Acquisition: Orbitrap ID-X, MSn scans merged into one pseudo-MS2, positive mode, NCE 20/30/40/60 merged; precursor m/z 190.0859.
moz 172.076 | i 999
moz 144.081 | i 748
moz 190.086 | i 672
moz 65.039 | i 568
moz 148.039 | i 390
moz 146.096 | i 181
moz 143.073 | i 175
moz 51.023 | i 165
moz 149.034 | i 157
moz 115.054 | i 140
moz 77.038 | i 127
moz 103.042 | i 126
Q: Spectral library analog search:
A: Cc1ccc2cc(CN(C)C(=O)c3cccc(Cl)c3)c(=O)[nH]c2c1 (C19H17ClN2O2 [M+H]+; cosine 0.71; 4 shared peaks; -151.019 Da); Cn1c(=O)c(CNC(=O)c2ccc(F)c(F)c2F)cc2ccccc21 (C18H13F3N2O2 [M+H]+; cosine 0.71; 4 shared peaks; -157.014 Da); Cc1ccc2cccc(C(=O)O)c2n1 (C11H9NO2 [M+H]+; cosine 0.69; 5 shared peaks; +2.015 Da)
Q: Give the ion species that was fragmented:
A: [M+H]+
Q: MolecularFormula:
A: C11H11NO2
Q: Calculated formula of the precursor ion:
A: C11H12NO2+
Q: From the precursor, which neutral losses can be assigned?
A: H2O (water) to 172.076, CH2O2 (formic acid (or H2O + CO)) to 144.081
Q: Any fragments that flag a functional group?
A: 77.038 = phenyl
Q: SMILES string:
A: O=C(O)c1ccc(N2CC=CC2)cc1
